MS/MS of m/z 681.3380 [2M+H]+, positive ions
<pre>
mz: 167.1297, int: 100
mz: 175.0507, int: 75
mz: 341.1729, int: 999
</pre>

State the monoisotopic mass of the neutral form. 340.1648
Best-fit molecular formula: C17H20N6O2
Equivalents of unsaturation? 11
What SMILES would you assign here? Cc1ccc(-c2cc(C(=O)N3CCn4c(nnc4C(C)C)C3)[nH]n2)o1
Which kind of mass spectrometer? Bruker timsTOF Pro 2
Energy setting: stepped 20/40/60 eV
CCS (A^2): 270.9
